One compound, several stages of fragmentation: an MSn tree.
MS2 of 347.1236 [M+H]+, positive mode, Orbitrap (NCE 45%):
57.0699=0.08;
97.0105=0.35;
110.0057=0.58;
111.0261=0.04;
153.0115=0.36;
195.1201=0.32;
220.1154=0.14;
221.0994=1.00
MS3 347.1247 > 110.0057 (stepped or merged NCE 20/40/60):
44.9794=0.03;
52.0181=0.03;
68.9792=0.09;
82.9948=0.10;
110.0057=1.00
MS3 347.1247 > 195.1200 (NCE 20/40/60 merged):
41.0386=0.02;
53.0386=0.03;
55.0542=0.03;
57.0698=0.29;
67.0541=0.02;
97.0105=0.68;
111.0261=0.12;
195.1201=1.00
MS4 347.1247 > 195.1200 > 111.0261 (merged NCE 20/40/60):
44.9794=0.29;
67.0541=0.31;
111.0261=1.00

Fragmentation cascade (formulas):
C18H23N2OS2+ -(C13H19NOS)-> C5H4NS+
C18H23N2OS2+ -(C6H4N2OS)-> C12H19S+ -(C6H12)-> C6H7S+
1. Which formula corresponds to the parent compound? C18H22N2OS2
2. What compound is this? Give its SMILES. CC(C)(C)C1CCc2c(C(=O)NN=Cc3cccs3)csc2C1
